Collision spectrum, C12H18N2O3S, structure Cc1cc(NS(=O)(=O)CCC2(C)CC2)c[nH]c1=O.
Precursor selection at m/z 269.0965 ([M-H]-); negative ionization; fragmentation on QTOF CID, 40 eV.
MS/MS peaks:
Product m/z & height & Annotation \\
95.0374 & 0.03 & C5H5NO- \\
122.0485 & 0.32 & C6H6N2O- \\
123.0328 & 1.00 &  \\
123.0564 & 0.32 & C6H7N2O- \\
137.0359 & 0.04 &  \\
185.0031 & 0.11 & C6H5N2O3S- \\
186.0105 & 0.04 & C6H6N2O3S- \\
269.0962 & 0.02 & C12H17N2O3S- \\
